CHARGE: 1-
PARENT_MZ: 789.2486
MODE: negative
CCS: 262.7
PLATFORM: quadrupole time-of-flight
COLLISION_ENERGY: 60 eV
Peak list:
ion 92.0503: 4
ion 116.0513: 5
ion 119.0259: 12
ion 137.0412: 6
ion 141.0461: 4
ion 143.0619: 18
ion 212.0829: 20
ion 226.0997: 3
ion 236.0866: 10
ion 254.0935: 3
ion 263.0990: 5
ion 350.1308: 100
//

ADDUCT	[2M-H]-
FORMULA	C21H18FN3O4
FRAGMENTS	350.1308 C20H17FN3O2-, 212.0829 C12H10N3O-, 143.0619 C9H7N2-, 141.0461 C9H5N2-, 137.0412 C8H6FO-
SMILES	O=C(O)c1cc(C(=O)N2CCOC(c3ccccc3F)C2)n(-c2ccccc2)n1
NAME	5-[2-(2-fluorophenyl)morpholine-4-carbonyl]-1-phenyl-1H-pyrazole-3-carboxylic acid
